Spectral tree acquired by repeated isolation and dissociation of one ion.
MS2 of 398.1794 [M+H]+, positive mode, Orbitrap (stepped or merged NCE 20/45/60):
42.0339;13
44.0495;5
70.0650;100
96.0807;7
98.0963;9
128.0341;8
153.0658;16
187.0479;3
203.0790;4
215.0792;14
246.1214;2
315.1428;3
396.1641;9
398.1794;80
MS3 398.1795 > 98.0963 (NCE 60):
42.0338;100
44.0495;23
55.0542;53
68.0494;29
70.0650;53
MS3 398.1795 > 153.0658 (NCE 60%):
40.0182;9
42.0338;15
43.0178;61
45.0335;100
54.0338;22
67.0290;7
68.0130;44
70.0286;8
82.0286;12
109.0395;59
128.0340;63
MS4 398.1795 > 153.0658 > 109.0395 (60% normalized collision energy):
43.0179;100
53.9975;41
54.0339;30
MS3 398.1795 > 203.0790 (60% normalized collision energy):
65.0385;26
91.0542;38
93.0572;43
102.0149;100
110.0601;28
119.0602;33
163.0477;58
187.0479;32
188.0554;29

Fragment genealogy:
C18H23F3N5O2+ -(C12H11F3N4O2)-> C6H12N+
C18H23F3N5O2+ -(C11H14F3N3)-> C7H9N2O2+ -(C2H4O)-> C5H5N2O+
C18H23F3N5O2+ -(C9H13N3O2)-> C9H10F3N2+
formula: C18H22F3N5O2
smiles: Cc1cnc(C(=O)N2CCn3c(C(F)(F)F)nc(C4CCN(C)CC4)c3C2)o1
